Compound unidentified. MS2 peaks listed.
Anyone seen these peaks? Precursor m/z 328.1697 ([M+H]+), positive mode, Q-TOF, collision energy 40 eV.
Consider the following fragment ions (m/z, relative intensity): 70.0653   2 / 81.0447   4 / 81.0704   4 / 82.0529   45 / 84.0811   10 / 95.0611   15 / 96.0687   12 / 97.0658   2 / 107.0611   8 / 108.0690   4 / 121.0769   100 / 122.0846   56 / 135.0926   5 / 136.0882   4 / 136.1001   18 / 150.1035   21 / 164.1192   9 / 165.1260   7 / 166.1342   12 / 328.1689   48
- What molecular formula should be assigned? C15H25N3O3S
- What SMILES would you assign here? CN(CC1CCc2nccn2C1)S(=O)(=O)CCC1CCCO1
